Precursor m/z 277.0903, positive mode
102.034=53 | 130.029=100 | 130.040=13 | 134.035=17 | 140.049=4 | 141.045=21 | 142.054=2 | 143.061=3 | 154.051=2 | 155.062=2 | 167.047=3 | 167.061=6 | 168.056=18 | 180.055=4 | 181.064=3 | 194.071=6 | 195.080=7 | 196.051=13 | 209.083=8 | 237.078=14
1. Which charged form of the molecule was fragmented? [M+H]+
2. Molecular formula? C13H10F2N4O
3. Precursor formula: C13H11F2N4O+
4. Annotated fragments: 237.078 C13H9N4O+; 196.051 C11H6N3O+; 180.055 C11H6N3+; 141.045 C6H6FN2O+; 134.035 C6H4N3O+; 130.029 C8H4NO+; 102.034 C7H4N+
5. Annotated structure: Cn1ncc(NC(=O)c2ccc(C#N)cc2)c1C(F)F
6. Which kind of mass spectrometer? Bruker timsTOF Pro 2
7. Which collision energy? 40 eV
